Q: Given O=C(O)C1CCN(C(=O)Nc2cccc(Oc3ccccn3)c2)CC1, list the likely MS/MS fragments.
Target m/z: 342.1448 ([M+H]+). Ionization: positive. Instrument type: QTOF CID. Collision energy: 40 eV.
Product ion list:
78.034 = 0.03; 84.081 = 0.14; 94.065 = 0.02; 112.076 = 0.25; 130.087 = 0.12; 170.061 = 0.02; 213.066 = 1.00
CCS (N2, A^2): 182.1
